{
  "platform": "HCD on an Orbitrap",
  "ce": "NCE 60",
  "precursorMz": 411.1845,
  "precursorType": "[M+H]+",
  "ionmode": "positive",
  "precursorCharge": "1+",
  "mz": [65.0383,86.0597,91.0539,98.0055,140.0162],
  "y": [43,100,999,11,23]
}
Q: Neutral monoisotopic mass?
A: 410.1776
Q: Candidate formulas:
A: C22H26N4O2S (-1.0 ppm), C23H32Cl2O2 (-1.7 ppm), C12H27N8O6P (-4.6 ppm), C20H25F3N4S (+4.9 ppm); 64 CHNOPSFCl formulas within 5 ppm
Q: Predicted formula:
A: C22H26N4O2S
Q: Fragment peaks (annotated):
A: 91.0539 C7H7+, 86.0597 C4H8NO+
Q: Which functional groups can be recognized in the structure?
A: amide; benzene ring; morpholine; pyrazole; thiazole
Q: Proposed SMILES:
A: Cc1nn(Cc2ccccc2)c(C)c1C1COCCN1C(=O)CCc1cncs1
